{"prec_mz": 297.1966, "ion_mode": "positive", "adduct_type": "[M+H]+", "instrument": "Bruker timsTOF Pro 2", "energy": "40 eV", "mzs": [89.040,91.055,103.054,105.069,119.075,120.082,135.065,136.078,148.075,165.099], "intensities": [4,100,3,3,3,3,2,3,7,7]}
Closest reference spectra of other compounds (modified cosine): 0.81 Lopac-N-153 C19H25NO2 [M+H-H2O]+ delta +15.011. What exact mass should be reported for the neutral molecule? 296.1889. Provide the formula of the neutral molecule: C19H24N2O. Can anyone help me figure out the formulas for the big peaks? 148.075 C9H10NO+, 105.069 C8H9+, 103.054 C8H7+, 91.055 C7H7+. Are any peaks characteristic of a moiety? 91.055 = benzyl/tropylium. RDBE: 9. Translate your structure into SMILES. CNC(=O)c1ccc(CNC(c2ccccc2)C(C)C)cc1.
